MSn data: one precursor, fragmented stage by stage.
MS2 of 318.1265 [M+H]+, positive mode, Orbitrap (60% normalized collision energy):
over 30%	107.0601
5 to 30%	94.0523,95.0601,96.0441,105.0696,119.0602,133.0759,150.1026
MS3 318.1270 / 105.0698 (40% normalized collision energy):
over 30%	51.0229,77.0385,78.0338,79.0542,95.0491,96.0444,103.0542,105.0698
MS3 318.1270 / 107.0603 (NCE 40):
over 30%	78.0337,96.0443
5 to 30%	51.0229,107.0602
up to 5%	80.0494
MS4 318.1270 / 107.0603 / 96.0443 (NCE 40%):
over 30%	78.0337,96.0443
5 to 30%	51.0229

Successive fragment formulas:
C16H20N3O2S+, minus C8H11N3O2S gives C8H9+
C16H20N3O2S+, minus C10H13NO2S gives C6H7N2+
{"formula": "C16H19N3O2S", "name": "2-phenyl-N-[1-(pyridin-2-yl)azetidin-3-yl]ethane-1-sulfonamide", "smiles": "O=S(=O)(CCc1ccccc1)NC1CN(c2ccccn2)C1"}
